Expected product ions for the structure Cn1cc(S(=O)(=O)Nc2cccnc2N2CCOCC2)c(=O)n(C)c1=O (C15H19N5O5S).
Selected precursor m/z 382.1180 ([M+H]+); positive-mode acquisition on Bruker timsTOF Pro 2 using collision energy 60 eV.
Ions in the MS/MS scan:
Mass Intensity Ion
86.060 9 C4H8NO+
93.045 16 C5H5N2+
94.053 24 C5H6N2+
107.061 47 C6H7N2+
109.064 14
119.061 11 C7H7N2+
120.057 20 C6H6N3+
121.077 65 C7H9N2+
122.073 67 C6H8N3+
134.072 100 C7H8N3+
148.088 12 C8H10N3+
178.098 18 C9H12N3O+
CCS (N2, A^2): 185.9
